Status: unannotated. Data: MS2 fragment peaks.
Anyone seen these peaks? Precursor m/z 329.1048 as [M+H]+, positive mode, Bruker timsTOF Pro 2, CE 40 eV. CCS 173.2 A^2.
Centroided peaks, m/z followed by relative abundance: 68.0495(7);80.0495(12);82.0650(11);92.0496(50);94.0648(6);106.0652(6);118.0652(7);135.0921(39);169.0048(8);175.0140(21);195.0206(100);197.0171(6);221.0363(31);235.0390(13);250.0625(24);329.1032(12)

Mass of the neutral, [M+H]+ basis: 329.1048 - 1.0073 = 328.0975 Da
Of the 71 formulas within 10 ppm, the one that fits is C14H15F3N4S (+1.7 ppm, RDBE 8).
Proposed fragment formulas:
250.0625 C9H11F3N3S+, loss of C5H5N
221.0363 C8H8F3N2S+, loss of C6H8N2
195.0206 C6H6F3N2S+, loss of C8H10N2
135.0921 C8H11N2+, loss of C6H5F3N2S
92.0496 C6H6N+, loss of C8H10F3N3S
Substructures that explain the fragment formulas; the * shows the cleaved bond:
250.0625 *CN1CCN(c2nc(C(F)(F)F)cs2)CC1
221.0363 *CCN(CC*)c1nc(C(F)(F)F)cs1
92.0496 *Cc1ccccn1
This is 1-[(pyridin-2-yl)methyl]-4-[4-(trifluoromethyl)-1,3-thiazol-2-yl]piperazine (C14H15F3N4S): FC(F)(F)c1csc(N2CCN(Cc3ccccn3)CC2)n1
